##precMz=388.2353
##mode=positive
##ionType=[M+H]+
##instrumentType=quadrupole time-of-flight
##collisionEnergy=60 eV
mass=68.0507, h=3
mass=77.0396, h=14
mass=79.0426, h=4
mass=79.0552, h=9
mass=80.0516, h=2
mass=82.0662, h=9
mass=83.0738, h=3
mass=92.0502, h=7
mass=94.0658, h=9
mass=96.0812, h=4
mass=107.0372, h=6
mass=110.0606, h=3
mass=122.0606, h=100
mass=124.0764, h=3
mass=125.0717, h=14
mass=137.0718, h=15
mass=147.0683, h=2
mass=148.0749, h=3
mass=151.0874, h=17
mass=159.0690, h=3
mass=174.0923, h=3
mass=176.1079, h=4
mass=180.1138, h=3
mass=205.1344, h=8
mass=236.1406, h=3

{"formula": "C20H29N5O3", "groups": "amide; methoxy; tertiary amine; urea; pyridine; piperidine", "smiles": "COc1cccc(CN2CCC(N3C(=O)NC4CN(C(C)=O)CCC43)CC2)n1", "name": "5-acetyl-1-{1-[(6-methoxypyridin-2-yl)methyl]piperidin-4-yl}-octahydro-1H-imidazo[4,5-c]pyridin-2-one"}
